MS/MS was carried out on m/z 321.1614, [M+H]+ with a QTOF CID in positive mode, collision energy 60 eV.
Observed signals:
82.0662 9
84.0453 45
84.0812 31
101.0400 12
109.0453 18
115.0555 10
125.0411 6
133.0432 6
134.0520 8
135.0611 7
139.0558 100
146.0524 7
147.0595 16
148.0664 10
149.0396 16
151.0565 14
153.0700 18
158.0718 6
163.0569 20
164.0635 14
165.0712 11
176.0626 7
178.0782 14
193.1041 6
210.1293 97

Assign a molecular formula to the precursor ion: C17H22FN2O3+
Give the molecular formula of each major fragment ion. 210.1293 C12H17FNO+; 163.0569 C10H8FO+; 139.0558 C8H8FO+; 84.0812 C5H10N+; 84.0453 C4H6NO+
The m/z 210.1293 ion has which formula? C12H17FNO+
Neutral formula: C17H21FN2O3
Unsaturation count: 8
Detected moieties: amide, lactam, methoxy, benzene ring, piperidine, aryl fluoride
Q: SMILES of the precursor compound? COc1cccc(C2CCN(C(=O)C3CNC(=O)C3)CC2)c1F
